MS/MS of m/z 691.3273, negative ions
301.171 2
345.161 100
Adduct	[2M-H]-
Neutral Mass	346.1675
Formula	C14H26N4O4S
Instrument	Bruker timsTOF Pro 2
Collision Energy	40 eV
Ccs	252.0
